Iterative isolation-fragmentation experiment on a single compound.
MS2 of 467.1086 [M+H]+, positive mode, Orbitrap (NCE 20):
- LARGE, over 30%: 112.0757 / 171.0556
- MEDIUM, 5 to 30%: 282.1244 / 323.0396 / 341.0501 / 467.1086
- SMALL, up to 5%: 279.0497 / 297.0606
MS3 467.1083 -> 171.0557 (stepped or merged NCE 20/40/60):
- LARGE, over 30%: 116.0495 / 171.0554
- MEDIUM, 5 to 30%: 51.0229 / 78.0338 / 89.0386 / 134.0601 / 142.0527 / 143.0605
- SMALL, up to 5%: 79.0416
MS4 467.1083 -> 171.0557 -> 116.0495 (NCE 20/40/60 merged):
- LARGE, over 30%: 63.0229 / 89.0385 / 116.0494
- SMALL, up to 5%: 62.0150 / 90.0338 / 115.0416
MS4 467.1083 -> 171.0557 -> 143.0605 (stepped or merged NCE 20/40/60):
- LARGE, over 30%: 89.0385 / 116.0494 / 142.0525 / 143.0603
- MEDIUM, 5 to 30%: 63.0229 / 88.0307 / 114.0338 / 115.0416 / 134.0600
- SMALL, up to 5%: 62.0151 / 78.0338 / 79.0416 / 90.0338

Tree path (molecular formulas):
C23H24BrN4O2+ -(C13H17BrN2O)-> C10H7N2O+ -(C2HNO)-> C8H6N+
C23H24BrN4O2+ -(C13H17BrN2O)-> C10H7N2O+ -(CO)-> C9H7N2+
What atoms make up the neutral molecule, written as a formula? C23H23BrN4O2. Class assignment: N-acylpiperidines. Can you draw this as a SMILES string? c1ccn(-c2cccnc2)c1C(=O)N1CCC(C(=O)Nc2ccc(Br)cc2C)CC1. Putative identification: N-(4-BROMO-2-METHYLPHENYL)-1-[1-(PYRIDIN-3-YL)-1H-PYRROLE-2-CARBONYL]PIPERIDINE-4-CARBOXAMIDE.
